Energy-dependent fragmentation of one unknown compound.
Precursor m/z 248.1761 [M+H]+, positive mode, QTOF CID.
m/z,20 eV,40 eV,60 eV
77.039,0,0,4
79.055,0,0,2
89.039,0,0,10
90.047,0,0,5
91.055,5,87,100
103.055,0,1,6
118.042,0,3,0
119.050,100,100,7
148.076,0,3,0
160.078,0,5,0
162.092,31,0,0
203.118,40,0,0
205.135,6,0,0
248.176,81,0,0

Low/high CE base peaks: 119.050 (C8H7O+) / 91.055 (C7H7+).
{"fragments": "203.118 C12H15N2O+, 162.092 C10H12NO+, 119.050 C8H7O+, 91.055 C7H7+", "formula": "C14H21N3O", "smiles": "CN(C)Cc1cccc(C(=O)N2CCC(N)C2)c1"}
